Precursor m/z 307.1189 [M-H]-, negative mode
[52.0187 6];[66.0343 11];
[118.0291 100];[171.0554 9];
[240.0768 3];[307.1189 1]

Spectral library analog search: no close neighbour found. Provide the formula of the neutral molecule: C17H16N4O2. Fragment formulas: 240.0768 C13H10N3O2-, 66.0343 C4H4N-, 52.0187 C3H2N-. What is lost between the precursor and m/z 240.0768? C4H5N. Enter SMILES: O=C(NCCn1cccc1)c1[nH]nc2c1COc1ccccc1-2. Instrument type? Orbitrap ID-X. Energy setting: 45% (normalized).
